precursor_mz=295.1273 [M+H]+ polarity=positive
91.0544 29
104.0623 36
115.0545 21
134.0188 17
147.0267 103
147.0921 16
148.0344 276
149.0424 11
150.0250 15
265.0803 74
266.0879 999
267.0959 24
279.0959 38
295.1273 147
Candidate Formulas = C14H21ClF2O2 (+0.7 ppm), C13H21F2O3P (+1.3 ppm), C18H18N2S (+3.2 ppm), C10H19F5N2S (+3.8 ppm), C8H16F2N8S (+4.6 ppm); 14 CHNOPSFCl formulas within 5 ppm
Formula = C18H18N2S
Precursor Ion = C18H19N2S+
Class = Organoheterocyclic compounds > Azoles > Thiazoles
Name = Fatostatin
Smiles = CCCc1cc(-c2nc(-c3ccc(C)cc3)cs2)ccn1
Instrument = Orbitrap ID-X
Collision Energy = 60% (normalized)
